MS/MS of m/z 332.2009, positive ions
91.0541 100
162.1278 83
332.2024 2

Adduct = [M+H]+
Formula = C23H25NO
Diagnostic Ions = 91.0541 = benzyl/tropylium
Smiles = CC(C)N(CCC(=O)c1ccc2ccccc2c1)Cc1ccccc1
Instrument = Orbitrap ID-X
Collision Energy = stepped or merged NCE 15/20/30/60
